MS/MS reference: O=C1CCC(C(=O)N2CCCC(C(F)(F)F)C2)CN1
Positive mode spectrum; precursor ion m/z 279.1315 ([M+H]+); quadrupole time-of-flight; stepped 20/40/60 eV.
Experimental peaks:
strong (>30%): 154.085 [C6H11F3N+] 279.132 [C12H18F3N2O2+]
medium (5-30%): 98.061 [C5H8NO+] 166.084 [C7H11F3N+] 208.095 [C9H13F3NO+] 250.106 [C11H15F3NO2+]
weak (<5%): 97.045 [C6H6F+] 117.052 [C6H7F2+] 126.055 [C6H8NO2+] 152.069 [C6H9F3N+] 180.063 [C7H9F3NO+] 222.110 [C10H15F3NO+]
Collision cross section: 157.6
